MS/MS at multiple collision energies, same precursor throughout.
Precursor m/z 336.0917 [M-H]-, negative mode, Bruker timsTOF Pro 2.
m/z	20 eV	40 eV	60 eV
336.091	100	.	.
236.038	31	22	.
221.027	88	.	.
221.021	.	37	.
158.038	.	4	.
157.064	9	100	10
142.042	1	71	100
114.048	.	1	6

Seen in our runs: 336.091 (C16H18NO5S-) tops the low-energy scan, 142.042 (C10H6O-) tops the high-energy scan.
fragments	236.038 C11H10NO3S-, 221.027 C11H9O3S-, 157.064 C11H9O-, 142.042 C10H6O-
formula	C16H19NO5S
smiles	COc1ccc(S(=O)(=O)NC(C(=O)O)C(C)C)c2ccccc12
